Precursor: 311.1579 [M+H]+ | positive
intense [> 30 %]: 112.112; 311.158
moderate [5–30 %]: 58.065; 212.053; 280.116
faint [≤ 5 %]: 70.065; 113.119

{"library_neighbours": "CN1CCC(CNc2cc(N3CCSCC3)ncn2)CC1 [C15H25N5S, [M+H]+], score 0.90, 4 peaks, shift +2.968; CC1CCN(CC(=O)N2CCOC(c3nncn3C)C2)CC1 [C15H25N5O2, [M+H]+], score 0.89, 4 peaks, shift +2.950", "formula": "C19H22N2S", "smiles": "CN1CCCC(CN2c3ccccc3Sc3ccccc32)C1", "name": "Pecazine", "instrument": "Orbitrap ID-X", "collision_energy": "NCE 20"}
